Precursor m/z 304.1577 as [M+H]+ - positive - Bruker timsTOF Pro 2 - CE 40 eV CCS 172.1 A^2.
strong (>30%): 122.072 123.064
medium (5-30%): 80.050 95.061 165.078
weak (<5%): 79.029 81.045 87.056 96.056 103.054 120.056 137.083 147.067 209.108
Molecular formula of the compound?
C15H18FN5O
Connectivity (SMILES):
Cc1ccc(CNC(=O)NCCNc2ncccn2)cc1F
